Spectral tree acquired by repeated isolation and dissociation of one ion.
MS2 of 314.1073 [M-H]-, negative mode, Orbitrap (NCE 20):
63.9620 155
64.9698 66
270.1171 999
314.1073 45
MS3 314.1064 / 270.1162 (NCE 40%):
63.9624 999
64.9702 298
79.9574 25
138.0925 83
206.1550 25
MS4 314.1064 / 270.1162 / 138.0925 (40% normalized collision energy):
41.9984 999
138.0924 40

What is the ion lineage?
C14H20NO5S-, minus CO2 gives C13H20NO3S-, minus C5H8O2S gives C8H12NO-
What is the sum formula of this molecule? C14H21NO5S
What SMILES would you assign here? O=C(O)C1(C(=O)NCC2CCS(=O)(=O)C2)CC2(CCC2)C1
